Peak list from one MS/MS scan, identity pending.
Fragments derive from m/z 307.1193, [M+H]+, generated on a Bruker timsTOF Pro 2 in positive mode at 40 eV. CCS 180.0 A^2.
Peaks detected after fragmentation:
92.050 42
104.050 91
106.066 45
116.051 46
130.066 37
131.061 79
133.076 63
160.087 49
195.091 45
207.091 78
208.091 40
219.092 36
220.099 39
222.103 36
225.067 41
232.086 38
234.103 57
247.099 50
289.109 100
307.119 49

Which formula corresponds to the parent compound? C17H14N4O2. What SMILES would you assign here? Cn1nccc1C=Cc1nc(-c2ccccc2)ncc1C(=O)O.
